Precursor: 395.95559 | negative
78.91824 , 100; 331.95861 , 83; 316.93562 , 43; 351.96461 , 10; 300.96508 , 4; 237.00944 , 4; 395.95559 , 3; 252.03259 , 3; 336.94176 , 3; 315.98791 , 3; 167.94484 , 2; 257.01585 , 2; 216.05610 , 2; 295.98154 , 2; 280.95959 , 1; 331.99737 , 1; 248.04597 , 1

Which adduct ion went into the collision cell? [M-H]-. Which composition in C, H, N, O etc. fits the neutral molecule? C15H10BrClFN3O2. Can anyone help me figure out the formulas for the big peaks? 351.96461 C14H9BrClFN3-; 331.95861 C14H8BrClN3-; 252.03259 C14H7ClN3-; 78.91824 Br-. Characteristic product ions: 78.91824 = bromide. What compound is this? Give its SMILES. c1(Br)ccc(Nc2c(C(=O)O)cc3c(ncn3C)c2F)c(Cl)c1. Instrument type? Orbitrap ID-X. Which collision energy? merged NCE 20/30/60.
